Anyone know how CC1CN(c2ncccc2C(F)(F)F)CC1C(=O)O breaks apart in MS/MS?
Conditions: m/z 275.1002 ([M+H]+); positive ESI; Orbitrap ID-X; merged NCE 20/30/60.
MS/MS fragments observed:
strong (>30%): 237.0832 [C12H11F2N2O+] 275.1001 [C12H14F3N2O2+] 257.0894 [C12H12F3N2O+]
medium (5-30%): 67.0539 [C5H7+] 128.0303 [C6H4F2N+] 229.0946 [C11H12F3N2+] 239.0788 [C12H10F3N2+] 169.0759 [C11H9N2+] 189.0821 [C11H10FN2+] 65.0383 [C5H5+]
weak (<5%): 95.0488 [C6H7O+] 55.0540 [C4H7+] 146.0210 [C6H3F3N+] 197.0707 221.0522 [C11H7F2N2O+] 126.0347 83.0488 [C5H7O+] 217.0772 [C12H10FN2O+]
